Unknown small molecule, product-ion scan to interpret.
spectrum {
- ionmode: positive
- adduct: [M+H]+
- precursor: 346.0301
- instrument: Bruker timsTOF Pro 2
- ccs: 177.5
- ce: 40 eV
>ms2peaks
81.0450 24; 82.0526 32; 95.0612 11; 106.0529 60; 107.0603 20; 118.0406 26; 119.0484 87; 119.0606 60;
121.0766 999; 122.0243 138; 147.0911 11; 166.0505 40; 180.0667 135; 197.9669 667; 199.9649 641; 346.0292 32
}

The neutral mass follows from [M+H]+ as 346.0301 - 1.0073 = 345.0228 Da.
Allowing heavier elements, C14H12BrN5O fits at +0.9 ppm (RDBE 11).
Candidate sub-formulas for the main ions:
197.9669 C6H5BrN3+, loss of C8H8N2O
121.0766 C7H9N2+, loss of C7H4BrN3O
119.0606 C7H7N2+, loss of C7H6BrN3O
106.0529 C6H6N2+, loss of C8H7BrN3O
82.0526 C4H6N2+, loss of C10H7BrN3O
Substructure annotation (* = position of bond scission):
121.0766 *C1CCCc2nccn21
119.0606 *C1CCCc2nccn21
106.0529 *CCCc1nccn1*
82.0526 *Cc1nccn1*
All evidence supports C14H12BrN5O with the connectivity Brc1cncc(-c2noc(C3CCCc4nccn43)n2)c1.
